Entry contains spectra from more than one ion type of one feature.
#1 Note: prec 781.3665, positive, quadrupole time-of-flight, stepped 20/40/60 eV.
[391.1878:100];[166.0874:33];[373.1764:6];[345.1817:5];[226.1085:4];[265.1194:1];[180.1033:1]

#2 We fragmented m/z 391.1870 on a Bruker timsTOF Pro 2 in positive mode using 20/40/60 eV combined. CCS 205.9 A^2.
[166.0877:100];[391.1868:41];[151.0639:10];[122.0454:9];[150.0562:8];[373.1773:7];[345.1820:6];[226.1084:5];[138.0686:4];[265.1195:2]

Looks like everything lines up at 390.1796 from 781.3665 as [2M+H]+, 390.1797 from 391.1870 as [M+H]+ neutral.
FORMULA	C20H26N2O6
FRAGMENTS	from the [2M+H]+ precursor, 391.1878 C20H27N2O6+; 373.1764 C20H25N2O5+; 345.1817 C19H25N2O4+; 226.1085 C11H16NO4+; 166.0874 C9H12NO2+
SMILES	C(=O)(NC1CCC(C(=O)O)CC1)C1CC(=O)N(c2ccc(OC)c(OC)c2)C1
